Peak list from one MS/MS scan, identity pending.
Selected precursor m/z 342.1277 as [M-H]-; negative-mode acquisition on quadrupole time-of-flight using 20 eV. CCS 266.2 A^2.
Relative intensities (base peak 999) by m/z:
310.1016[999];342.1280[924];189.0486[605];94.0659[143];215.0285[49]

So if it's [M-H]-, the molecule itself is 342.1277 + 1.0073 = 343.1350 Da.
Elemental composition C18H21N3O2S (-1.4 ppm, RDBE 10), picked from 58 formulas within 10 ppm.
Given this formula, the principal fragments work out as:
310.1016 C17H16N3OS-, loss of methanol (CH4O)
215.0285 C11H7N2OS-, loss of C7H13NO
189.0486 C10H9N2S-, loss of C8H11NO2
94.0659 C6H8N-, loss of C12H12N2O2S
Cleaved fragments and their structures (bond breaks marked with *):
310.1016 *CC1=CCN(C(=O)Nc2nc(Cc3ccccc3)cs2)CC1
215.0285 *C(=O)Nc1nc(Cc2ccccc2)cs1
189.0486 *Nc1nc(Cc2ccccc2)cs1
94.0659 *CC1=CCN(*)CC1
Answer: N-(4-benzyl-1,3-thiazol-2-yl)-4-(methoxymethyl)-1,2,3,6-tetrahydropyridine-1-carboxamide; C18H21N3O2S; COCC1=CCN(C(=O)Nc2nc(Cc3ccccc3)cs2)CC1
